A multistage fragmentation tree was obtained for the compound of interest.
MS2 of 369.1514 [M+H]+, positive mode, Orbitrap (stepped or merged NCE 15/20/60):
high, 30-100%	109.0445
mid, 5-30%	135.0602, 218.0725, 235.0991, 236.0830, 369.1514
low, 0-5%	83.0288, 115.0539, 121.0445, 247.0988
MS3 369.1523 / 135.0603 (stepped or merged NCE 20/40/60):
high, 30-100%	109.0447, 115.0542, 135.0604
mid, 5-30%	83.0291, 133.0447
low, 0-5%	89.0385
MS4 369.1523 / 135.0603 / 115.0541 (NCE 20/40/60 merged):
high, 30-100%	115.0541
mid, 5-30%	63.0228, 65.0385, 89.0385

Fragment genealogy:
C20H19F2N4O+, minus C11H11FN4O gives C9H8F+, minus FH gives C9H7+
Q: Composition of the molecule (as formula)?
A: C20H18F2N4O
Q: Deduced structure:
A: c1cc(Cn2nnc(C(=O)NC3CC3c3cccc(F)c3)c2C)ccc1F
